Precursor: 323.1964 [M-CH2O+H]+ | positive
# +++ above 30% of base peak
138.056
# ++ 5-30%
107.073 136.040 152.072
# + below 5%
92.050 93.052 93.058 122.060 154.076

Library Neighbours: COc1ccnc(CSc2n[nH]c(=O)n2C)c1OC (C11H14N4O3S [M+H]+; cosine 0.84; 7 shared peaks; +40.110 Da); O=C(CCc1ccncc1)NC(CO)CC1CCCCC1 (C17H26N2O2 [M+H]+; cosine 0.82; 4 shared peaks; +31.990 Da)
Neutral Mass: 352.1998
Formula: C18H28N2O5
Fragments: 138.056 C7H8NO2+, 136.040 C7H6NO2+, 107.073 C7H9N+
Groups: ester, amide, methoxy, piperidine
Smiles: COC(=O)C1CC2C(CCC(C)N2C(=O)C2CCCN(C(C)=O)C2)O1
Instrument: Bruker timsTOF Pro 2
Collision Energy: 40 eV
Ccs: 172.1
